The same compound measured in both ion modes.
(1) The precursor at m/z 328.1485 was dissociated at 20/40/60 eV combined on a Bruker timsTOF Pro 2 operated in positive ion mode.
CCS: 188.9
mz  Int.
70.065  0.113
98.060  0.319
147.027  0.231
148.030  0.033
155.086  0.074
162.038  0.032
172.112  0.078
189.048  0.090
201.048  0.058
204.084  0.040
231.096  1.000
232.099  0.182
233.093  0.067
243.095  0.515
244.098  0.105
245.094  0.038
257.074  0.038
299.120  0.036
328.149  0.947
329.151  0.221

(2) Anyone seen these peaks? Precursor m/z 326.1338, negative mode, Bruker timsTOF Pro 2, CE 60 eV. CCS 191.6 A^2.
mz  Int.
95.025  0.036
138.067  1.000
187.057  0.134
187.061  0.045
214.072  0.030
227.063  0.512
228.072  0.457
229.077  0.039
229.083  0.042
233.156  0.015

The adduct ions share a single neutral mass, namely 327.1412 from 328.1485 as [M+H]+; 327.1411 from 326.1338 as [M-H]-.
formula: C18H21N3OS
fragments: from the [M+H]+ precursor, 243.095 C14H15N2S+, 231.096 C13H15N2S+, 189.048 C10H9N2S+, 98.060 C5H8NO+, 70.065 C4H8N+
smiles: O=C(Nc1nc(-c2ccc3c(c2)CCCC3)cs1)C1CCNC1
